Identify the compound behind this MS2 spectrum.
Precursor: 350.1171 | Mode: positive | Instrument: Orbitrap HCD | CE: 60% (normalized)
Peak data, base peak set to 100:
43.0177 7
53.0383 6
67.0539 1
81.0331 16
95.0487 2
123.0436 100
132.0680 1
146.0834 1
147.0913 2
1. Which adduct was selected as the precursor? [M+H]+
2. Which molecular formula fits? C16H19N3O4S
3. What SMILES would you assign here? Cc1cc(C(=O)NCCN2c3ccccc3N(C)S2(=O)=O)c(C)o1
